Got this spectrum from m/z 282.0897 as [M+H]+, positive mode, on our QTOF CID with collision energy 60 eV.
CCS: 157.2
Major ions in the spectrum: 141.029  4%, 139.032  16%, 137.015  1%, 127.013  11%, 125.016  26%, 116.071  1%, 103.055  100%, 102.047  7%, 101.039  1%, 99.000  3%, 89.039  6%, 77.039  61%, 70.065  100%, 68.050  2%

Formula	C14H16ClNO3
Groups	carboxylic acid, amide, benzene ring, pyrrolidine, aryl chloride
Smiles	O=C(O)C1CCCN1C(=O)CCc1cccc(Cl)c1
